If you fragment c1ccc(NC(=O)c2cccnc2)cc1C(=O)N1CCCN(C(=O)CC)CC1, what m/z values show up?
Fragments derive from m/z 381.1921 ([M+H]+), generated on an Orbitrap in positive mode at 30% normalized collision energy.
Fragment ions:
M/Z;relative abundance;ion
106.029;4;C6H4NO+
168.138;16;
225.066;100;C13H9N2O2+
282.124;6;C16H16N3O2+
325.166;42;C18H21N4O2+
381.192;6;C21H25N4O3+
